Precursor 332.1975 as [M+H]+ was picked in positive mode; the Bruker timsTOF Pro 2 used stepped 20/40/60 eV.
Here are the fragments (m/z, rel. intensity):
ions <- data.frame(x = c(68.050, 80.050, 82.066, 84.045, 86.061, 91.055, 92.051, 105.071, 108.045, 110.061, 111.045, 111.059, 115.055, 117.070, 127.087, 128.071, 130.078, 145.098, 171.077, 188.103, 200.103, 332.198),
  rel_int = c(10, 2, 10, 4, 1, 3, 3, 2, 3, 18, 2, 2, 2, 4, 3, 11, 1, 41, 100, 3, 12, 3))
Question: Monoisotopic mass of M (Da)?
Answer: 331.1896
Question: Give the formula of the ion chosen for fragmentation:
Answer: C18H26N3O3+
Question: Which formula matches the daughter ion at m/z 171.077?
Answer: C7H11N2O3+
Question: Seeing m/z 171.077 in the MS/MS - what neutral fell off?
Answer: C11H15N
Question: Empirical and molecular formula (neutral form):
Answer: C18H25N3O3
Question: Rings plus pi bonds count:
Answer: 8
Question: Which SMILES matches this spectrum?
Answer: NC(=O)CC1CN(C(=O)NCCC2(c3ccccc3)CC2)CC1O
